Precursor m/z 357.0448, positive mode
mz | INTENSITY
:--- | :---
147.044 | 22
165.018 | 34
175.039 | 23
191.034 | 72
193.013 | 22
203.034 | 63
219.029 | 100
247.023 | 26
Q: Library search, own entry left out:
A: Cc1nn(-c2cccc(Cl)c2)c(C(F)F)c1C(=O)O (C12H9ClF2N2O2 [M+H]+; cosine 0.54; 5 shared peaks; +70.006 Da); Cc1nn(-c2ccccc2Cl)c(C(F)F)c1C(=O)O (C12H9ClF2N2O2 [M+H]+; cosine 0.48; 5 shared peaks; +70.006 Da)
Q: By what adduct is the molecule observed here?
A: [M+H]+
Q: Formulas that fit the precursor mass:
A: C14H12O11 (-1.2 ppm), C10H10FN8O2PS (+1.7 ppm), C11H9F5N4O2S (+2.5 ppm); 78 CHNOPSFCl formulas within 5 ppm
Q: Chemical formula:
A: C14H12O11
Q: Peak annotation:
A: 219.029 C11H7O5+, 203.034 C11H7O4+, 191.034 C10H7O4+
Q: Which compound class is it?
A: Benzenoids > Benzene and substituted derivatives
Q: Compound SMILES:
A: O=C(O)CC(C(=O)O)C1c2c(cc(O)c(O)c2O)C(=O)OC1C(=O)O
Q: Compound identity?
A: (2R)-2-[(3S)-3-carboxy-5,6,7-trihydroxy-1-oxo-3,4-dihydro-1H-2-benzopyran-4-yl]butanedioic acid
Q: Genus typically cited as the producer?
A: Phyllanthus
Q: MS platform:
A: Orbitrap ID-X
Q: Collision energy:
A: NCE 60
